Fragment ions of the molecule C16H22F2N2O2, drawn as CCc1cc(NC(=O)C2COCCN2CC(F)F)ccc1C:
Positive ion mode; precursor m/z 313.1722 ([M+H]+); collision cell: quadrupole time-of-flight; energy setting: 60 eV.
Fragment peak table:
big peaks [> 30 %]	150.0729,120.0623,122.0779,94.0468,92.0312,74.0407
mid-size peaks [5–30 %]	132.0624,85.0521,106.0468,65.0205
small peaks [≤ 5 %]	112.0562
Collision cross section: 172.6
